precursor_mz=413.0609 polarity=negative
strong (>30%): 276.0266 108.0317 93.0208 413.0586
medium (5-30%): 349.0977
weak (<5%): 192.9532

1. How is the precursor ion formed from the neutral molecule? [M-H]-
2. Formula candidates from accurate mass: C15H16ClFN6O3S (+1.1 ppm), C18H20FO6PS (-4.9 ppm), C18H18ClF2N2O3P (-7.2 ppm), C10H20Cl2F3N6O2P (-7.9 ppm), C26H10N2O4 (+9.9 ppm); 285 CHNOPSFCl formulas within 10 ppm
3. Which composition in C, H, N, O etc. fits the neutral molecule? C15H16ClFN6O3S
4. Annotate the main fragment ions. 276.0266 C11H12ClFNO2S-, 192.9532 C6H3ClFO2S-, 108.0317 C3H2N5-
5. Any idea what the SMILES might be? CC(C)CC(NS(=O)(=O)c1ccc(F)c(Cl)c1)c1nc(-c2nnc[nH]2)no1
6. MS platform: Bruker timsTOF Pro 2
7. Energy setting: 20 eV
8. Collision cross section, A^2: 186.5
